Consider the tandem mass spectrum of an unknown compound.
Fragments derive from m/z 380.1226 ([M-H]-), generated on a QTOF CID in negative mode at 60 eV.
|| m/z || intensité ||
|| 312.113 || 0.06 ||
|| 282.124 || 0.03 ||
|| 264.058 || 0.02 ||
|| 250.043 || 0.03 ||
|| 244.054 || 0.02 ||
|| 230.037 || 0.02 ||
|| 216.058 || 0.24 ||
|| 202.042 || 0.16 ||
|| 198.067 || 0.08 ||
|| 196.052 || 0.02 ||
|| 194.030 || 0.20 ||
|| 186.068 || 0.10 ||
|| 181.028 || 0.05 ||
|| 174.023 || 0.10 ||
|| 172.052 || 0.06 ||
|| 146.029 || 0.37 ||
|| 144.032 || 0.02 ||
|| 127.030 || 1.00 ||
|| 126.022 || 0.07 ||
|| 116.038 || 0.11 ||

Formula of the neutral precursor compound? C18H18F3N3O3
Suggested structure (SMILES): CCN(Cc1occc1C)C(=O)c1ccc2c(c1)[nH]c(=O)n2CC(F)(F)F
